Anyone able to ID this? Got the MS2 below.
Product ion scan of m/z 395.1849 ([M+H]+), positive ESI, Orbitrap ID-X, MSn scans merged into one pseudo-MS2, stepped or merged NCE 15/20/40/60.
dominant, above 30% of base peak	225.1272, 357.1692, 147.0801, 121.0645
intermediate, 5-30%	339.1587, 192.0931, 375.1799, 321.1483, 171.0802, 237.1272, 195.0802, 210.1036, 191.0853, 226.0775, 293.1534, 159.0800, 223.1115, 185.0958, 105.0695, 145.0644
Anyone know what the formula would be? C21H27FO6
2D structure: C1=C2CCC3C4CC(O)C(O)(C(=O)CO)C4(C)CC(O)C3(F)C2(C)C=CC1=O
What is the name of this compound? triamcinolone
